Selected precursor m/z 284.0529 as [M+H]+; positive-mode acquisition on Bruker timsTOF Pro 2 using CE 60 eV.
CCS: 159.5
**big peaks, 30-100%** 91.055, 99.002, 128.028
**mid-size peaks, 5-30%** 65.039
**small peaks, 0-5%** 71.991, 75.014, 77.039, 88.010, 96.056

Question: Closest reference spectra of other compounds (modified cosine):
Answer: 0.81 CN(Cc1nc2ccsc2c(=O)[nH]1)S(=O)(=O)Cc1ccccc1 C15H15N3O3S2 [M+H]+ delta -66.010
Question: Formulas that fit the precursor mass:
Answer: C11H13N3O2S2 (+2.5 ppm), C9H15FNO4PS (+4.5 ppm), C8H12ClF2N5S (-4.9 ppm), C11H8ClF2N5 (+7.0 ppm), C6H13F3NO6P (+8.4 ppm); 45 CHNOPSFCl formulas within 10 ppm
Question: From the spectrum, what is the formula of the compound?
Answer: C11H13N3O2S2
Question: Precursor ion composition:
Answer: C11H14N3O2S2+
Question: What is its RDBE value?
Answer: 7
Question: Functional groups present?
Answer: sulfonamide; benzene ring
Question: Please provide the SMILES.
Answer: Cc1ccc(S(=O)(=O)N(C)c2nnc(C)s2)cc1
